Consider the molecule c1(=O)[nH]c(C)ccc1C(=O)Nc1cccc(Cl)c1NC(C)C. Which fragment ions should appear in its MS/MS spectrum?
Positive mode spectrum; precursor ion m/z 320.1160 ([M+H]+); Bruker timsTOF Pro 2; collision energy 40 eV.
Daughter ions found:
large: 136.0397, 260.0587. medium: 108.0447. small: 80.0494, 225.0897.
Ion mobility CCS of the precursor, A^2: 170.4
